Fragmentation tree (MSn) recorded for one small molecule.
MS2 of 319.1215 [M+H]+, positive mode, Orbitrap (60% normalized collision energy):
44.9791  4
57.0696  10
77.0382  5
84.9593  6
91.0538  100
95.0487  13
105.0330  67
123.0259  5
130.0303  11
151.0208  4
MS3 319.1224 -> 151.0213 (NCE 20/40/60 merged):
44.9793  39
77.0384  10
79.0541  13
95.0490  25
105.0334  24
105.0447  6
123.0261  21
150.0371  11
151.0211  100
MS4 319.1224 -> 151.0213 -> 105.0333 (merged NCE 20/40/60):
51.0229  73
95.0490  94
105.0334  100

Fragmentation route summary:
C15H19N4O2S+ -(C7H12N4O)-> C8H7OS+ -(CH2S)-> C7H5O+
1. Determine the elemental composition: C15H18N4O2S
2. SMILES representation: c1(C(C)(C)C)nnc(SCC(=O)c2ccccc2)n(N)c1=O
